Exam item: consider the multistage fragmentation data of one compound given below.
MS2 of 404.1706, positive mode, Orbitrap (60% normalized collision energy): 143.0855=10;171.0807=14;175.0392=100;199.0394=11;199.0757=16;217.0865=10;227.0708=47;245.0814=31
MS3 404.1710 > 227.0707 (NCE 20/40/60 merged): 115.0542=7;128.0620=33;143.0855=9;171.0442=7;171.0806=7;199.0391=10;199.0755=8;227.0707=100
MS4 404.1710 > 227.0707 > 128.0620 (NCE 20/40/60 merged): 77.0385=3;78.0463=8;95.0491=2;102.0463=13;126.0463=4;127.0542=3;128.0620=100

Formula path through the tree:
C21H26NO7+ -(C7H15NO4)-> C14H11O3+ -(C4H3O3)-> C10H8+
Adduct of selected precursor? [M+NH4]+. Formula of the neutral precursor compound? C21H22O7. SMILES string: CC=C(C)C(=O)OC1c2c(ccc3ccc(=O)oc23)OC(C)(C)C1OC(C)=O. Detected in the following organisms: Peucedanum japonicum, Seseli gummiferum and others.
